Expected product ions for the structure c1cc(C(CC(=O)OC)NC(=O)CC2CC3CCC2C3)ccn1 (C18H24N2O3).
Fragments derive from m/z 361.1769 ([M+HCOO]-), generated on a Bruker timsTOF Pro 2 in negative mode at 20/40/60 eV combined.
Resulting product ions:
m/z (Th);Height (%)
73.0273;6
152.1080;95
283.1446;13
315.1724;100
316.1827;3
Ion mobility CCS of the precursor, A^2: 189.7
